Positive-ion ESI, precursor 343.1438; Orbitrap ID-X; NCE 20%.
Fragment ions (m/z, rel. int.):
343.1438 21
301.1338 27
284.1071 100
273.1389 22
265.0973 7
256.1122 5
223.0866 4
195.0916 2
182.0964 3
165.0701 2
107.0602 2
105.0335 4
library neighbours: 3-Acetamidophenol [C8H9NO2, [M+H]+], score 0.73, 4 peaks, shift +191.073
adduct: [M+H]+
neutral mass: 342.1368
formula: C22H18N2O2
fragments: 301.1338 C20H17N2O+; 284.1071 C20H14NO+; 273.1389 C19H17N2+
smiles: CC1=NN(c2ccccc2)C(=O)C(c2ccccc2)(c2ccccc2)O1
name: 2-methyl-4,6,6-triphenyl-4H-1,3,4-oxadiazin-5(6H)-one
